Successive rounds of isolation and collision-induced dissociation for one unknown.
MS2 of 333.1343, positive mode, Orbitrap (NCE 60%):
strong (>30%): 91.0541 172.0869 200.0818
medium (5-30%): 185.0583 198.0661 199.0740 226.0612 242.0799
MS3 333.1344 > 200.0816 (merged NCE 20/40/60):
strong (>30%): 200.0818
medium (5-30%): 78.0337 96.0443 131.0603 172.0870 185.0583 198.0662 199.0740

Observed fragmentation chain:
C19H17N4O2+ -(C8H7NO)-> C11H10N3O+
Question: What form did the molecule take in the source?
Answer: [M+H]+
Question: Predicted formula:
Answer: C19H16N4O2
Question: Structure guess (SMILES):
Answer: Cn1c(C(=O)NCc2ccccc2)cc2c(=O)n3ccccc3nc21
